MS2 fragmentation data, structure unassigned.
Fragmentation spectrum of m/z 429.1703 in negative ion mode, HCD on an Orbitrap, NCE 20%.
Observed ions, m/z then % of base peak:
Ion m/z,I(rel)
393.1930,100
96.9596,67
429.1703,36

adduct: [M+Cl]-
formula: C22H26N4O3
smiles: O=C(NCC(=O)NCCc1ccccc1)C1CCCN(C(=O)c2ccncc2)C1
